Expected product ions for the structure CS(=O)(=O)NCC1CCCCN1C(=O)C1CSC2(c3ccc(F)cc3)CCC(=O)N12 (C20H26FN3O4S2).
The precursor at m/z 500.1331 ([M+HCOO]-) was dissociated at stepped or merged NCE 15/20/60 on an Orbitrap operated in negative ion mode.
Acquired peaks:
(78.9856; 24)[CH3O2S-] (93.9963; 27)[CH4NO2S-] (191.0851; 100)[C7H15N2O2S-] (193.0116; 21) (234.0391; 22)[C12H9FNOS-] (262.0340; 21) (454.1284; 57)[C20H25FN3O4S2-]
